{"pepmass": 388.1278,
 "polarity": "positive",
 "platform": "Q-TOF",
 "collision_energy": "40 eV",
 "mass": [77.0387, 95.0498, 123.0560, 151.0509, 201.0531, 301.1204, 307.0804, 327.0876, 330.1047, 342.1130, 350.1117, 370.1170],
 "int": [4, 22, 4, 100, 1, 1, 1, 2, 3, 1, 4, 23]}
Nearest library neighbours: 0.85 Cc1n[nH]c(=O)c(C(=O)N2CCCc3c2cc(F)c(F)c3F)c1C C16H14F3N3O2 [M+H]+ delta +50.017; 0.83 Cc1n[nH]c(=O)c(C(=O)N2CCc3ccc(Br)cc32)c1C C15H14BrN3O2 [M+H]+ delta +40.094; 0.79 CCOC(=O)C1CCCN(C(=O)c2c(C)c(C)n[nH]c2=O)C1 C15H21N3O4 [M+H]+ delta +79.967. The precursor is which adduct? [M+H]+. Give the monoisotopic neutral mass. 387.1195. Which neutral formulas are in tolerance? C12H23FN3O8P (-0.4 ppm), C20H16F3N3O2 (+2.7 ppm), C22H23ClFNS (-4.8 ppm), C16H23Cl2N5O2 (-6.1 ppm), C12H24ClFN5O4P (-8.6 ppm); 129 CHNOPSFCl formulas within 10 ppm. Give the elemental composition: C20H16F3N3O2. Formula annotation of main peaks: 370.1170 C20H15F3N3O+, 151.0509 C7H7N2O2+, 77.0387 C6H5+. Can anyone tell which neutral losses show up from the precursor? H2O (water) to 370.1170. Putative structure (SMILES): Cc1n[nH]c(=O)c(C(=O)Nc2ccc(-c3ccccc3)c(C(F)(F)F)c2)c1C.
